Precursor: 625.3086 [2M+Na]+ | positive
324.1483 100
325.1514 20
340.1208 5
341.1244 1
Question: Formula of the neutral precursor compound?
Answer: C17H20FN3O
Question: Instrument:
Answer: Bruker timsTOF Pro 2
Question: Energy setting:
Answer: 20 eV
Question: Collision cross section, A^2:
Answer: 232.9
